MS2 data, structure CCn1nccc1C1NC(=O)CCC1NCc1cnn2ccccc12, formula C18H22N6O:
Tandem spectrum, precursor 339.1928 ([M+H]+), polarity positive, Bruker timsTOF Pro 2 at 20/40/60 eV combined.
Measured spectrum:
68.049 4 C4H6N+
101.095 4
104.050 60 C7H6N+
105.047 25 C6H5N2+
131.062 100 C8H7N2+
173.069 38
175.159 4
268.058 5
269.112 4
298.168 4
CCS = 196.0
